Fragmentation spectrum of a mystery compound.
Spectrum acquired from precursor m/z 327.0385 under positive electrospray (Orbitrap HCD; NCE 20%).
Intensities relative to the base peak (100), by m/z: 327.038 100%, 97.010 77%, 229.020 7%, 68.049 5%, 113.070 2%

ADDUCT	[M+H]+
FORMULA	C14H15ClN2OS2
SMILES	O=C(NC1CCN(Cc2ccsc2)C1)c1ccc(Cl)s1
